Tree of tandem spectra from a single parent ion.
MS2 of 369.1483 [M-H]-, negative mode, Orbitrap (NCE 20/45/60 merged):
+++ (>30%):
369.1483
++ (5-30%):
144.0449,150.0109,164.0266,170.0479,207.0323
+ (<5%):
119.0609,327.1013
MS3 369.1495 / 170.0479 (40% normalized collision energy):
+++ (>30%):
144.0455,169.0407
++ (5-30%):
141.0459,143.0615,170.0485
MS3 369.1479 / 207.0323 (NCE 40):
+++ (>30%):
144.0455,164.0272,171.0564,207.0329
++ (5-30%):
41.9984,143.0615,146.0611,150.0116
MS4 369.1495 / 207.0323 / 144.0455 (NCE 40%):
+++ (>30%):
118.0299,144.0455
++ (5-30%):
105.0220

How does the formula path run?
C20H22ClN4O-, minus C10H14N2 gives C10H8ClN2O-
Q: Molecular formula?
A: C20H23ClN4O
Q: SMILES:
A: C1Cc2cn(C(C)C)nc2C(NC(=O)Cc2c[nH]c3cccc(Cl)c23)C1
